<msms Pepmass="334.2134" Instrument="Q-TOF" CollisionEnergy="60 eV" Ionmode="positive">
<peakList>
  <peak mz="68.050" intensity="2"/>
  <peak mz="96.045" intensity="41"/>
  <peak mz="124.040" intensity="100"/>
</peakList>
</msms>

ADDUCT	[M+H]+
FORMULA	C18H27N3O3
FRAGMENTS	124.040 C6H6NO2+; 96.045 C5H6NO+
SMILES	O=C(NCC1CCCCC1)C1CCCN1C(=O)c1coc(CC)n1
NAME	N-(cyclohexylmethyl)-1-(2-ethyl-1,3-oxazole-4-carbonyl)pyrrolidine-2-carboxamide
